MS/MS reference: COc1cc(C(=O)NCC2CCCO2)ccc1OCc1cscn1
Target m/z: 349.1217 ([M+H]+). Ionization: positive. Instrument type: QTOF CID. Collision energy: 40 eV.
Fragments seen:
70.996 3
98.006 100 C4H4NS+
149.028 3
151.040 32 C8H7O3+
163.040 2 C9H7O3+
177.025 4 C9H7NOS+
188.017 5 C10H6NOS+
192.049 4 C10H10NOS+
205.020 13 C10H7NO2S+
217.019 2 C11H7NO2S+
220.044 6 C11H10NO2S+
233.015 13
248.039 32 C12H10NO3S+
CCS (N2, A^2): 188.9
